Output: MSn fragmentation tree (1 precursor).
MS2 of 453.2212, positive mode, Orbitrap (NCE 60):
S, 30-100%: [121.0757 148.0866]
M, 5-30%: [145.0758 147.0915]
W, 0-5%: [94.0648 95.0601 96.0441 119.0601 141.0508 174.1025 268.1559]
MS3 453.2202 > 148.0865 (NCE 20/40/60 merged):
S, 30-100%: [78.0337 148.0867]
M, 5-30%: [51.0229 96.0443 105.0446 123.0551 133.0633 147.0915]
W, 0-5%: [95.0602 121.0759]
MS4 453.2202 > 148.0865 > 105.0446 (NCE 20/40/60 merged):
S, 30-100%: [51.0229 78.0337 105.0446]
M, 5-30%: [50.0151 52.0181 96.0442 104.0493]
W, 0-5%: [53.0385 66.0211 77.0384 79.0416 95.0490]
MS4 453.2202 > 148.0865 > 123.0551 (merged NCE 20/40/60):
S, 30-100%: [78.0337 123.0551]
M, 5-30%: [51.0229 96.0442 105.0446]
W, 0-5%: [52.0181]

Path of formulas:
C24H27F2N6O+ -(C16H17F2N3O)-> C8H10N3+ -(C2H5N)-> C6H5N2+
- which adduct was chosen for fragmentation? [M+H]+
- Which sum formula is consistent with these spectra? C24H26F2N6O
- Compound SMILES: CC(NC(=O)CCc1ccc(F)c(F)c1)c1cncc(N2CCN(c3ccccn3)CC2)n1
